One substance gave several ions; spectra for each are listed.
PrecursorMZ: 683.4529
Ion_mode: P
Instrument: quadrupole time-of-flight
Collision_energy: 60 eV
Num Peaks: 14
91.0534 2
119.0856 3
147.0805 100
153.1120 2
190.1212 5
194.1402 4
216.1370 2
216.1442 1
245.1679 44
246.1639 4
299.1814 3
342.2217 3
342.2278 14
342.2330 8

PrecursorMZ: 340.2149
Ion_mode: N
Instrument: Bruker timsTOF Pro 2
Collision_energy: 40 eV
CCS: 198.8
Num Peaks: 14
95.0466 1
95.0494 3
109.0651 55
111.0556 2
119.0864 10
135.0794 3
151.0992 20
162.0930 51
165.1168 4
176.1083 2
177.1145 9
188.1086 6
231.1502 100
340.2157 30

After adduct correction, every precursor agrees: 341.2228 from 683.4529 as [2M+H]+, 341.2222 from 340.2149 as [M-H]-.
State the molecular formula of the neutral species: C19H27N5O. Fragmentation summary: from the [2M+H]+ precursor, 342.2278 C19H28N5O+; 194.1402 C9H16N5+; 190.1212 C12H16NO+; 147.0805 C10H11O+; 119.0856 C9H11+. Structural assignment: C1CN(Cc2n[nH]c(CC)n2)CCN1C(=O)c1ccc(C(C)C)cc1.
